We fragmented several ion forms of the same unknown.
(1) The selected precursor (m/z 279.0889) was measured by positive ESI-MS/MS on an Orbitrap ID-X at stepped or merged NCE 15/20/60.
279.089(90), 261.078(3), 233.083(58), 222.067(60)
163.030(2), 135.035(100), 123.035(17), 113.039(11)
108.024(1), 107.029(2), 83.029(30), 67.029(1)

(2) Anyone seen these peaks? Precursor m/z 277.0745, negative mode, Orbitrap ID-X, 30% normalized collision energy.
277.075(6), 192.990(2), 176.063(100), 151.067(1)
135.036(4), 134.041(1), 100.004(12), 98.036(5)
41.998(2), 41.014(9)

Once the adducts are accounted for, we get 278.0816 from 279.0889 as [M+H]+; 278.0818 from 277.0745 as [M-H]-.
What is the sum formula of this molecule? C12H11FN4O3
Q: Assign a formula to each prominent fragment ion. from the [M-H]- precursor, 176.063 C9H7FN3-; 100.004 C3H2NO3-
Molecular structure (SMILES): Cc1nc(C(=O)NCC(=O)O)nn1-c1ccc(F)cc1
Q: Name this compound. 2-{[1-(4-fluorophenyl)-5-methyl-1H-1,2,4-triazol-3-yl]formamido}acetic acid
